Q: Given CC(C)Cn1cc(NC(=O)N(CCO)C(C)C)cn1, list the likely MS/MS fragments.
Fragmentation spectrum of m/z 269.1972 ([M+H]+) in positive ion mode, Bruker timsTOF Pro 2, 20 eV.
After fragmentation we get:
104.1078/36 C5H14NO+ | 110.0357/10 C4H4N3O+ | 166.0983/100 C8H12N3O+ | 269.1977/27 C13H25N4O2+
CCS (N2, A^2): 169.8
